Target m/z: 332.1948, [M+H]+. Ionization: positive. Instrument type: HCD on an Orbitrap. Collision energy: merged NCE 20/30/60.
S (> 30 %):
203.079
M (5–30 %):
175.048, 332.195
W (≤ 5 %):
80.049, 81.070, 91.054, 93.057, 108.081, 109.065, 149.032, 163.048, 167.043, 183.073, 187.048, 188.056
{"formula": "C16H24F3N3O", "groups": "secondary amine; imidazole; trifluoromethyl", "smiles": "C1CCn2c(C(F)(F)F)nc(CNC3CCOC(C)(C)C3)c2C1"}
